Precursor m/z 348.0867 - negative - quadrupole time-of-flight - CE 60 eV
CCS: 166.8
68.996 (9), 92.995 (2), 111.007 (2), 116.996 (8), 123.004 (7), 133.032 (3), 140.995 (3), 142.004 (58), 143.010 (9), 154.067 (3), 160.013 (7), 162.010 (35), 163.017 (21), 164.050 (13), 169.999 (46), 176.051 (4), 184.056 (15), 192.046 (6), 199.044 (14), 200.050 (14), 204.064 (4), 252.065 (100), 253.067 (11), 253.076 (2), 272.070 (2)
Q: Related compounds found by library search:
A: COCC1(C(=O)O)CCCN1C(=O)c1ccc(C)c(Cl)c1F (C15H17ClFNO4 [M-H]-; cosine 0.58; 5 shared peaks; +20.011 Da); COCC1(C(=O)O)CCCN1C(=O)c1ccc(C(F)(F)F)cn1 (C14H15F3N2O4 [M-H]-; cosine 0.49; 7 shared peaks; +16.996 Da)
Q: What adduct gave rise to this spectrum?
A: [M-H]-
Q: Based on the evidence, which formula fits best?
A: C15H15F4NO4
Q: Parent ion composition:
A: C15H14F4NO4-
Q: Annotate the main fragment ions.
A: 169.999 C8HF3O-; 163.017 C7H3F4-; 162.010 C7H2F4-; 123.004 C7HF2-; 68.996 CF3-
Q: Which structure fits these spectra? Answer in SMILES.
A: COCC1(C(=O)O)CCCN1C(=O)c1ccc(F)cc1C(F)(F)F
Q: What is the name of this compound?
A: 1-[4-fluoro-2-(trifluoromethyl)benzoyl]-2-(methoxymethyl)pyrrolidine-2-carboxylic acid
